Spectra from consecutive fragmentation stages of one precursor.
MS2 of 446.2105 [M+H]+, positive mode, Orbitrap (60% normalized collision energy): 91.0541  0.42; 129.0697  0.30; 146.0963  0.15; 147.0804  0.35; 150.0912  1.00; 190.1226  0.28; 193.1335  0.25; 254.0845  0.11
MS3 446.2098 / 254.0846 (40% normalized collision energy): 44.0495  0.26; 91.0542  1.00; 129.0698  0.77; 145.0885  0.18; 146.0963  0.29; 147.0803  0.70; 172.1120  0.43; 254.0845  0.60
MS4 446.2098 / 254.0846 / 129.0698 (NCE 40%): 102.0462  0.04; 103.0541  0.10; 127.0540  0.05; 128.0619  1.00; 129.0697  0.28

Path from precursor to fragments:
C23H32N3O4S+, minus C11H16N2O gives C12H16NO3S+, minus C2H7NO3S gives C10H9+
FORMULA: C23H31N3O4S
SMILES: C(CC(=O)NCCS(=O)(=O)N1CCN(c2ccccc2OC)CC1)Cc1ccccc1
